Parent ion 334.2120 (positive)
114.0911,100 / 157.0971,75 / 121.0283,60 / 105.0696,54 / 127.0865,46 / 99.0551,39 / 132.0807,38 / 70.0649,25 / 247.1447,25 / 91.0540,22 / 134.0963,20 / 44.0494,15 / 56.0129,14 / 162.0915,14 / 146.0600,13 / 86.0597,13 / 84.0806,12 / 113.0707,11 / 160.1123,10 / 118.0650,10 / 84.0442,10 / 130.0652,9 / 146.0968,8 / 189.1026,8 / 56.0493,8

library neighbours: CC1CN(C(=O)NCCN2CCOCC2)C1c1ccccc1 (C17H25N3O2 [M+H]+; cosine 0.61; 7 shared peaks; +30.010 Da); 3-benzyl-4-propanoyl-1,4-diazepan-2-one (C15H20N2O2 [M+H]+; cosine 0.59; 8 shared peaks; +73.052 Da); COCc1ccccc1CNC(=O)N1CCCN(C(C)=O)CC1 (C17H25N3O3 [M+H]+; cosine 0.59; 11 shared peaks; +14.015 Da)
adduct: [M+H]+
neutral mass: 333.2052
candidate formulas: C16H29F2N3S (-0.9 ppm), C13H28ClN7O (+1.0 ppm), C18H27N3O3 (-1.6 ppm), C18H30ClF2N (+3.7 ppm), C15H28FN3O4 (-5.0 ppm); 9 CHNOPSFCl formulas within 5 ppm
formula: C18H27N3O3
fragments: 247.1447 C14H19N2O2+, 157.0971 C7H13N2O2+, 132.0807 C9H10N+, 127.0865 C6H11N2O+, 114.0911 C6H12NO+, 105.0696 C8H9+, 99.0551 C4H7N2O+, 70.0649 C4H8N+
smiles: O=C(NCCN1CCOCC1)N1CCCOC(c2ccccc2)C1
instrument: Orbitrap ID-X
collision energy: 60% (normalized)
